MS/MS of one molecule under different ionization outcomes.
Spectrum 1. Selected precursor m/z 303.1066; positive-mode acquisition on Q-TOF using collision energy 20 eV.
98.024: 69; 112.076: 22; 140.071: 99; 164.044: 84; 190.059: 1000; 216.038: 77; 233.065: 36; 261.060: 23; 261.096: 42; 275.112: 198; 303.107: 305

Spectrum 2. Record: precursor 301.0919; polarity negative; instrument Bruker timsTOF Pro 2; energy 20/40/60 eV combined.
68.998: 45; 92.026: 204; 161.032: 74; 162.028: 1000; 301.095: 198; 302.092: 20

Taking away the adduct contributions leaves 302.0993 from 303.1066 as [M+H]+, 302.0992 from 301.0919 as [M-H]-.
- Which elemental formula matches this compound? C12H13F3N4O2
- Peak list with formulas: from the [M-H]- precursor, 162.028 C5H3F3N3-; 161.032 C6H4F3N2-; 92.026 C4H2N3-; 68.998 C3HO2-
- Structural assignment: CC(C)N1C(=O)CC(Nc2nccc(C(F)(F)F)n2)C1=O
